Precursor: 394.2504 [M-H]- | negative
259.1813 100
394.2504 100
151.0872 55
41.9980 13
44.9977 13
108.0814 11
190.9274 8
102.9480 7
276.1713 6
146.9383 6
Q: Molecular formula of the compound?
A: C24H33N3O2
Q: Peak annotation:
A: 259.1813 C16H23N2O-, 151.0872 C8H11N2O-, 41.9980 CNO-
Q: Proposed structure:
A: CCc1ccc(CNC(=O)CC2CCN(C(=O)c3[nH]c(C)c(C)c3C)CC2)cc1
Q: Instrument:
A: Orbitrap ID-X
Q: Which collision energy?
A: stepped or merged NCE 20/45/60
